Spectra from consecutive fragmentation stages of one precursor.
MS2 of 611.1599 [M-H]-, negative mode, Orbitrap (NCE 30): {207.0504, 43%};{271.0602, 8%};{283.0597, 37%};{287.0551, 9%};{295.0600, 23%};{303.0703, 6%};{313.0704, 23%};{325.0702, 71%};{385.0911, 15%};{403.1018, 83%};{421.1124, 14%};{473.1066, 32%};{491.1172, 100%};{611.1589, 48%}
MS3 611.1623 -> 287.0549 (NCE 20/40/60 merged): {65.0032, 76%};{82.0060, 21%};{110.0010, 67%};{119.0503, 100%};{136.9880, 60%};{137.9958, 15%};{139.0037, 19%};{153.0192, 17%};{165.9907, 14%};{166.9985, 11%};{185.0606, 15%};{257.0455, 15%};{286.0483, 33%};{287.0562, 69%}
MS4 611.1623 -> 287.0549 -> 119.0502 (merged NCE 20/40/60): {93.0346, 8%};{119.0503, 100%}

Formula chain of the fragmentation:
C27H31O16- -(C12H20O10)-> C15H11O6- -(C7H4O5)-> C8H7O-
Anyone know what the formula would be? C27H32O16. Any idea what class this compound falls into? Organooxygen compounds / Carbohydrates and carbohydrate conjugates. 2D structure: C1(O)C(O)C(O)C(CO)OC1C1(O)C(=O)C(=C(O)C=Cc2ccc(O)cc2)C(O)=C(C2OC(CO)C(O)C(O)C2O)C1=O. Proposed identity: Hydroxysafflor Yellow A.
